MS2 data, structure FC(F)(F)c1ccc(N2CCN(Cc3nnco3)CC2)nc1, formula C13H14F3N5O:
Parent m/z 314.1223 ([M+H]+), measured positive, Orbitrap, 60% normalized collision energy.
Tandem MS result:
56.0494 55 (C3H6N+), 82.0650 178 (C5H8N+), 164.0317 72, 187.0477 57 (C8H6F3N2+), 189.0633 587 (C8H8F3N2+), 200.0555 23, 213.0635 43 (C10H8F3N2+), 215.0790 999 (C10H10F3N2+), 229.0822 28, 244.1057 36 (C11H13F3N3+)
